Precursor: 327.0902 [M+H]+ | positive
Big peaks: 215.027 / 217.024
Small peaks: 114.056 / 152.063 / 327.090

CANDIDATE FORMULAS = C11H14F4N4OS (+1.5 ppm), C18H15ClN2O2 (+2.2 ppm), C14H19N2O3PS (-7.6 ppm); 81 CHNOPSFCl formulas within 10 ppm
FORMULA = C18H15ClN2O2
PRECURSOR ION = C18H16ClN2O2+
SMILES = Cc1noc(C)c1NC(=O)c1cc(-c2ccccc2)ccc1Cl
INSTRUMENT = Bruker timsTOF Pro 2
COLLISION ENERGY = 20 eV
CCS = 183.8
